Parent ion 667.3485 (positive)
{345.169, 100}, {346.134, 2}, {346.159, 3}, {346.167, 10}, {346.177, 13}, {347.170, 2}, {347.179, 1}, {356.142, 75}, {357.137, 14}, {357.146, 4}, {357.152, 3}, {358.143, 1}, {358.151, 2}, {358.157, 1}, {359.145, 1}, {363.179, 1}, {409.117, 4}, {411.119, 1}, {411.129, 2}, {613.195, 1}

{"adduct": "[2M+Na]+", "formula": "C19H22N4O", "fragments": "345.169 C19H22N4NaO+", "instrument": "Bruker timsTOF Pro 2", "collision_energy": "20 eV", "ccs": "254.5"}
